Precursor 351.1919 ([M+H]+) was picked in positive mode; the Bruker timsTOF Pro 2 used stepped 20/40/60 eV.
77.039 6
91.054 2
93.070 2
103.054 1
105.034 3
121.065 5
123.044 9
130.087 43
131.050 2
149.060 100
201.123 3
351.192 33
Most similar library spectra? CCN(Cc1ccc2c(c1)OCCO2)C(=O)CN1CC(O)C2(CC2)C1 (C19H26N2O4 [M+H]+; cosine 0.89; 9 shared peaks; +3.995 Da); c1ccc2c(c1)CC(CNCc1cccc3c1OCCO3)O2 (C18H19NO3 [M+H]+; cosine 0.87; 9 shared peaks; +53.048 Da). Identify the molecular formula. C18H26N2O5. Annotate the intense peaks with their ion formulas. 149.060 C9H9O2+, 130.087 C6H12NO2+, 123.044 C7H7O2+, 121.065 C8H9O+, 77.039 C6H5+. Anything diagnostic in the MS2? 91.054 = benzyl/tropylium, 77.039 = phenyl. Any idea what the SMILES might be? CCN(Cc1ccc2c(c1)OCCO2)C(=O)CN1CC(O)CC1CO.
